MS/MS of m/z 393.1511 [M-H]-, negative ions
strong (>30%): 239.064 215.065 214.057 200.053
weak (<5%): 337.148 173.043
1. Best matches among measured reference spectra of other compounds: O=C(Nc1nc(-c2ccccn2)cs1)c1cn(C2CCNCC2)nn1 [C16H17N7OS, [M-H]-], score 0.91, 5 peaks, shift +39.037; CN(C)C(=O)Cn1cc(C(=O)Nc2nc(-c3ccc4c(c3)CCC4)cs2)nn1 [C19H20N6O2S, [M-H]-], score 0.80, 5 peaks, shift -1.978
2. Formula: C20H22N6OS
3. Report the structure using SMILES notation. n1nn(C2CCNCC2)cc1C(=O)Nc1nc(-c2ccc3c(c2)CCC3)cs1
4. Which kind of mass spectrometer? Bruker timsTOF Pro 2
5. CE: 40 eV
6. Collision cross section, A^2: 215.9
